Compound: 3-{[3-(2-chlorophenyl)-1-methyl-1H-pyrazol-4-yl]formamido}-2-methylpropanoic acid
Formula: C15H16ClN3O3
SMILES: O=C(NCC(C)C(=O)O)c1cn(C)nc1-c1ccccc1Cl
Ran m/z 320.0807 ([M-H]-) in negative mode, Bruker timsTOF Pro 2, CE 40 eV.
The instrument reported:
**MAJOR [above 30% of base peak]** 198.067
**MODERATE [5-30%]** 106.040, 117.045
CCS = 182.6
